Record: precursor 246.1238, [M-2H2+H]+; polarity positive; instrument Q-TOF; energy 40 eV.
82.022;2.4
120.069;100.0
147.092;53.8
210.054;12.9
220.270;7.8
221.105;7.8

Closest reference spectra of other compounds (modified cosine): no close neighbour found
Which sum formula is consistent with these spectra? C13H19N3O2
Major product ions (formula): 120.069 C7H8N2+
Single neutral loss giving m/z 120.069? C6H8NO2
Unsaturation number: 6
Annotated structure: Cc1ncccc1CNC(=O)NCC1CCCO1
